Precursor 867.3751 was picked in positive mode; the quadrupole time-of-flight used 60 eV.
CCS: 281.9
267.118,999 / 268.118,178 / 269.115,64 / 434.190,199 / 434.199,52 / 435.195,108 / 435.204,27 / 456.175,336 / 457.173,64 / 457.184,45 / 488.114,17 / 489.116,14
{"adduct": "[2M+H]+", "formula": "C22H28FN3O3S", "smiles": "CC(C(=O)N(C)Cc1cccc(F)c1)N1CCC(NS(=O)(=O)c2ccccc2)CC1", "name": "2-(4-benzenesulfonamidopiperidin-1-yl)-N-[(3-fluorophenyl)methyl]-N-methylpropanamide"}
